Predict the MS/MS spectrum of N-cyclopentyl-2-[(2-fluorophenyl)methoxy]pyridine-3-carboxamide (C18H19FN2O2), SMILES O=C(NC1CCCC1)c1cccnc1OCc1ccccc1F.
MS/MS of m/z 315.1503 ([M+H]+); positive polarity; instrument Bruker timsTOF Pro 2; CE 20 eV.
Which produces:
# above 30% of base peak
229.078 [C13H10FN2O+], 230.062 [C13H9FNO2+], 315.151 [C18H20FN2O2+]
# 5-30%
109.046 [C7H6F+], 247.088 [C13H12FN2O2+]
